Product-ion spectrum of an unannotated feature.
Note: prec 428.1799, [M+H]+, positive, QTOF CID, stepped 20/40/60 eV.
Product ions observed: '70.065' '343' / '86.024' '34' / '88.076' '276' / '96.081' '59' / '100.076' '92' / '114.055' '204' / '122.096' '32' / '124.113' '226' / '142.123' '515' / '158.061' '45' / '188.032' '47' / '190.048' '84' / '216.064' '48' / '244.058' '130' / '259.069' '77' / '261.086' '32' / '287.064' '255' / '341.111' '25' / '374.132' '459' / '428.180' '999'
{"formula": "C20H24F3N3O4", "smiles": "O=C(NC1CCN(c2cccc(OC(F)(F)F)c2)C1=O)N1CCC(OCC2CC2)C1"}
